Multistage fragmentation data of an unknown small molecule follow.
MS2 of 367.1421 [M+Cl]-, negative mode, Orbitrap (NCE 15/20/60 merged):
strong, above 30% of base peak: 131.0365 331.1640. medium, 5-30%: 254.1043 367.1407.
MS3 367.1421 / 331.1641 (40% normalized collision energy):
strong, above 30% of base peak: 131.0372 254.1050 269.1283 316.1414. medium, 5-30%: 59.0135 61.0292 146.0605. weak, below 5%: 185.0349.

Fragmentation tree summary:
C18H24ClN2O4-, minus ClH gives C18H23N2O4-
FORMULA	C18H24N2O4
NAME	N-((1-(2-hydroxyethoxy)cyclopentyl)methyl)-6-methoxy-1H-indole-2-carboxamide
SMILES	c1cc(OC)cc2[nH]c(C(=O)NCC3(OCCO)CCCC3)cc12
